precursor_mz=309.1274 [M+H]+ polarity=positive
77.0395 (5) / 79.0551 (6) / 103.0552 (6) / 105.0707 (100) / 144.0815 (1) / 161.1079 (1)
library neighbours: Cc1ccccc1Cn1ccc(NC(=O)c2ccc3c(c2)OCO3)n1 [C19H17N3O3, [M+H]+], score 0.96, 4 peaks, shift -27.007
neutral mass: 308.1195
formula: C15H20N2O3S
diagnostic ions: 77.0395 = phenyl
smiles: Cc1cccc(CS(=O)(=O)Cc2noc(CC(C)C)n2)c1
instrument: Bruker timsTOF Pro 2
collision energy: 40 eV
ccs: 167.9
